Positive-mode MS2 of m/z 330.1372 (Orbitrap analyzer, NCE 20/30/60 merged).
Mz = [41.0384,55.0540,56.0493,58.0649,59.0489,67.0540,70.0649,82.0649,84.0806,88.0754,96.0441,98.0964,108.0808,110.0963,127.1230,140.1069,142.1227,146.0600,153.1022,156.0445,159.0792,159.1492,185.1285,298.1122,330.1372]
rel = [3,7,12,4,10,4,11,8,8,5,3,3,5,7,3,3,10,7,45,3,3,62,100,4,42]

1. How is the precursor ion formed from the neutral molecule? [M+H]+
2. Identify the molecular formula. C15H21ClFN3O2
3. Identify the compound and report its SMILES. COCCN1CCC(CNC(=O)Nc2ccc(F)c(Cl)c2)C1
